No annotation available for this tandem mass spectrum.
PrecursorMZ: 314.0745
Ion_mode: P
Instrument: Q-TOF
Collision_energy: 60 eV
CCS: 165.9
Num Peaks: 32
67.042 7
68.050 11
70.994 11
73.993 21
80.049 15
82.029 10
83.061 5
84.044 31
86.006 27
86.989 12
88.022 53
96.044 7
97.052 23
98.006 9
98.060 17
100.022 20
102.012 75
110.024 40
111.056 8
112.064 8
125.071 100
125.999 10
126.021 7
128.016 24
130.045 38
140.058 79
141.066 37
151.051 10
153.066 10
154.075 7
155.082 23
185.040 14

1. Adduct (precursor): [M+H]+
2. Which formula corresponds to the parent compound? C11H15N5O2S2
3. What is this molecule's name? 6-({[5-(ethylamino)-1,3,4-thiadiazol-2-yl]sulfanyl}methyl)-1,3-dimethyl-1,2,3,4-tetrahydropyrimidine-2,4-dione
4. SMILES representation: CCNc1nnc(SCc2cc(=O)n(C)c(=O)n2C)s1
